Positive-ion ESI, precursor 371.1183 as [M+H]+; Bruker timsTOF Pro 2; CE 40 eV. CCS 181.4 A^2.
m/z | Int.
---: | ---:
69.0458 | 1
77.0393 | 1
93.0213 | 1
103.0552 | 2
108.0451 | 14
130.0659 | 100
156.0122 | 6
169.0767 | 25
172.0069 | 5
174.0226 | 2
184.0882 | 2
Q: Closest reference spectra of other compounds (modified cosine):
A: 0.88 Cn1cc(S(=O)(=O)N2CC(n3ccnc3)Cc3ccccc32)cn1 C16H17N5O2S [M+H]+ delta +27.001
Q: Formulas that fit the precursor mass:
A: C18H18N4O3S (+2.9 ppm), C17H20ClF5O (-3.4 ppm), C14H18N4O8 (-3.9 ppm); 121 CHNOPSFCl formulas within 10 ppm
Q: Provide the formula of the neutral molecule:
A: C18H18N4O3S
Q: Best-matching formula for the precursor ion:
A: C18H19N4O3S+
Q: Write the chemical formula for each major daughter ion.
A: 169.0767 C11H9N2+; 130.0659 C9H8N+; 108.0451 C6H6NO+
Q: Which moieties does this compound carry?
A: methoxy, aniline nitrogen, sulfonamide, benzene ring, pyridine, imidazole
Q: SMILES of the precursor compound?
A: COc1ccc(S(=O)(=O)N2CC(n3ccnc3)Cc3ccccc32)cn1
